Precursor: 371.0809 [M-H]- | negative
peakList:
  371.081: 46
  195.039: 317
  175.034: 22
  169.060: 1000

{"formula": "C15H15F3N4O2S", "fragments": "195.039 C6H6F3N2O2-, 169.060 C5H8F3N2O-", "smiles": "CC(NC(=O)Nc1csnc1-c1ccccc1)C(=O)NCC(F)(F)F", "instrument": "Orbitrap ID-X", "collision_energy": "15% (normalized)"}
